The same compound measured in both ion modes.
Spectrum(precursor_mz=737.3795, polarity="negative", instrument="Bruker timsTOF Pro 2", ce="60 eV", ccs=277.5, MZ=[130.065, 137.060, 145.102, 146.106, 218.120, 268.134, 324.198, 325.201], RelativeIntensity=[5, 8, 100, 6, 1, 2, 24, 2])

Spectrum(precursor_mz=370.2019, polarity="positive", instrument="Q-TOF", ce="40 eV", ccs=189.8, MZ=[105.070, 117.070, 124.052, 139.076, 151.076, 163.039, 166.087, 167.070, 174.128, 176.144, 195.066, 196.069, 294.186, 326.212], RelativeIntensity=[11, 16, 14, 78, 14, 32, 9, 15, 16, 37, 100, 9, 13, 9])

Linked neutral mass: 369.1934 from 737.3795 as [2M-H]-; 369.1946 from 370.2019 as [M+H]+
formula	C22H27NO4
fragments	from the [2M-H]- precursor, 324.198 C21H26NO2-, 145.102 C11H13-, 137.060 C8H9O2-, 130.065 C9H8N-
name	2-(3,5-dimethoxyphenyl)-2-(1,1-dimethyl-2,3,4,5-tetrahydro-1H-3-benzazepin-3-yl)acetic acid
smiles	C1N(C(C(=O)O)c2cc(OC)cc(OC)c2)CCc2ccccc2C1(C)C
